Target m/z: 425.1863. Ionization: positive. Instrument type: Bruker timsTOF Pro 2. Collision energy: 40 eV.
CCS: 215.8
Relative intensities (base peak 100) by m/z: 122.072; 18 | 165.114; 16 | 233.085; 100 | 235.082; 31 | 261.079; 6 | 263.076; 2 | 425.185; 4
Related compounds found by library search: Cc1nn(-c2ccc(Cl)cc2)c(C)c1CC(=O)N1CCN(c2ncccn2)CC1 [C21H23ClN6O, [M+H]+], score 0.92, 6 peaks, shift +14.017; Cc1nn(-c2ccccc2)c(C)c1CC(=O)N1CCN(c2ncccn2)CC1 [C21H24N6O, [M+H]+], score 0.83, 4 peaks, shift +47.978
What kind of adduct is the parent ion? [M+H]+
Neutral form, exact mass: 424.1778
Which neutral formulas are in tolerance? C14H31F3N4O3S2 (+0.1 ppm), C22H25ClN6O (+2.8 ppm), C16H30ClFN6O2S (-7.8 ppm); 156 CHNOPSFCl formulas within 10 ppm
What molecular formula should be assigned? C22H25ClN6O
Which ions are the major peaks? 261.079 C14H14ClN2O+; 233.085 C13H14ClN2+; 165.114 C8H13N4+; 122.072 C6H8N3+
Best-matching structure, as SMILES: Cc1ccc(-n2nc(C)c(CC(=O)N3CCN(c4ncccn4)CC3)c2C)cc1Cl
